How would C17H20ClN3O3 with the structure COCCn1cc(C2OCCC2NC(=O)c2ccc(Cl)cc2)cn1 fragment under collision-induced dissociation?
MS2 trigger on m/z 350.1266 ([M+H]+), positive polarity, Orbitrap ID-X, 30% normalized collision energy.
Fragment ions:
59.0488 2
127.0859 2
138.9941 100
145.0757 3
162.1023 6
167.0812 3
194.1287 31
195.1128 6
224.0476 20
332.1168 4
